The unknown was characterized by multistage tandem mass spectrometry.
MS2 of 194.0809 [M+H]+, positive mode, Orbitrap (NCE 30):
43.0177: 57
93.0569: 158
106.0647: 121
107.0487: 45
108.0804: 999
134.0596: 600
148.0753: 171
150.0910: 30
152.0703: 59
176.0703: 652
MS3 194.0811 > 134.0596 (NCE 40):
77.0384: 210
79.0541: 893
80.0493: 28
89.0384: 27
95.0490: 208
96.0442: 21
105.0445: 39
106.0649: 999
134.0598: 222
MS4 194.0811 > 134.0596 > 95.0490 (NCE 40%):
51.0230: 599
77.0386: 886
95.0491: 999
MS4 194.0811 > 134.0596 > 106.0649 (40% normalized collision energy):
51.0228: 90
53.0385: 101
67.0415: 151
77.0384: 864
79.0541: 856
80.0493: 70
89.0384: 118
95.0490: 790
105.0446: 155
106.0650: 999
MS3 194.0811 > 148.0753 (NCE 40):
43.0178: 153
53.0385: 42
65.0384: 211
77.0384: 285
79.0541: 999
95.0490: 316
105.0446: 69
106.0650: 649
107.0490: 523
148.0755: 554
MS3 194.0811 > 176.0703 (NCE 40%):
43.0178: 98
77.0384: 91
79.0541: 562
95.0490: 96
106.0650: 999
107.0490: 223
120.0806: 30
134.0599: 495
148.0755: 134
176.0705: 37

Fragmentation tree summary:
C10H12NO3+ -(C2H4O2)-> C8H8NO+ -(C2HN)-> C6H7O+
C10H12NO3+ -(C2H4O2)-> C8H8NO+ -(CO)-> C7H8N+
C10H12NO3+ -(CH2O2)-> C9H10NO+
C10H12NO3+ -(H2O)-> C10H10NO2+
Q: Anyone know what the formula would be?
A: C10H11NO3
Q: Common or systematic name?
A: 3-ACETAMIDO-2-METHYLBENZOIC ACID
Q: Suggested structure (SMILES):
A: CC(=O)Nc1cccc(C(=O)O)c1C
